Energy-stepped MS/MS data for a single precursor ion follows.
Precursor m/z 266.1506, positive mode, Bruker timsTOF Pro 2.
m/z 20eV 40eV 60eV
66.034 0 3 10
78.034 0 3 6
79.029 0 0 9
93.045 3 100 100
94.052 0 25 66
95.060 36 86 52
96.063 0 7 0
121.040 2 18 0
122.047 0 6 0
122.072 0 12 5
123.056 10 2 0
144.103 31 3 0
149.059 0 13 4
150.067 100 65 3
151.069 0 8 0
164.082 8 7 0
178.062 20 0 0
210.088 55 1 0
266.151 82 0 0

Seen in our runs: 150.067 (C7H8N3O+) tops the low-energy scan, 93.045 (C5H5N2+) tops the high-energy scan.
1. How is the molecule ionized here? [M+H]+
2. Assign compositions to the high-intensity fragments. 210.088 C9H12N3O3+, 178.062 C8H8N3O2+, 150.067 C7H8N3O+, 144.103 C7H14NO2+, 123.056 C6H7N2O+, 122.072 C6H8N3+, 121.040 C6H5N2O+, 95.060 C5H7N2+
3. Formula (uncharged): C13H19N3O3
4. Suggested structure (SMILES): CCC(C)N(CC(=O)OC)C(=O)c1ccnc(C)n1
